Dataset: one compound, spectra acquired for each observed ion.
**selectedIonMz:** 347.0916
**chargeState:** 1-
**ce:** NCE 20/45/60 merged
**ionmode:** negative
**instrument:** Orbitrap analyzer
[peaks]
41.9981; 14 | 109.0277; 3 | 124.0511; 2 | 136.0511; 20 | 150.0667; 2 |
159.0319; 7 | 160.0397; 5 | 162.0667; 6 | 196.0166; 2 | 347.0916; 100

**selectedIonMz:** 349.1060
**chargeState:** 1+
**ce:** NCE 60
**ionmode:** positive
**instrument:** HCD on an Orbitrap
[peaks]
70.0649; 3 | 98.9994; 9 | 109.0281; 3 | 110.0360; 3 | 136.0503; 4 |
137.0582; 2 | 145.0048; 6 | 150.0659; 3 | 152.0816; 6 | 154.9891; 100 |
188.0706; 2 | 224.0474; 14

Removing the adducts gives 348.0989 from 347.0916 as [M-H]-, 348.0987 from 349.1060 as [M+H]+.
FORMULA: C16H17ClN4O3
FRAGMENTS: from the [M+H]+ precursor, 224.0474 C11H11ClNO2+, 154.9891 C7H4ClO2+, 152.0816 C7H10N3O+, 136.0503 C6H6N3O+, 98.9994 C5H4Cl+
SMILES: COc1cc(N2CCN(C(=O)c3cc(O)ccc3Cl)CC2)ncn1
